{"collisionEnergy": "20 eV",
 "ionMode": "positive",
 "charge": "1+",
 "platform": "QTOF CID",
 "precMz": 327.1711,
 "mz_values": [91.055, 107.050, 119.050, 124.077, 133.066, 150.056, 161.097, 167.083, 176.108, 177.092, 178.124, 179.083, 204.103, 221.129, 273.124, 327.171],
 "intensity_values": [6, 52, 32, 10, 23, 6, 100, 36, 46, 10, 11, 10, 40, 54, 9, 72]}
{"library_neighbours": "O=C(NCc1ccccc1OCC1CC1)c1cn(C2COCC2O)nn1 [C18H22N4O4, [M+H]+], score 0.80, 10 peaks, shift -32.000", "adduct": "[M+H]+", "formula": "C19H22N2O3", "fragments": "176.108 C11H14NO+; 161.097 C11H13O+; 107.050 C7H7O+", "smiles": "O=C(NCc1ccccc1OCC1CC1)c1noc2c1CCCC2", "name": "N-{[2-(cyclopropylmethoxy)phenyl]methyl}-4,5,6,7-tetrahydro-1,2-benzoxazole-3-carboxamide"}
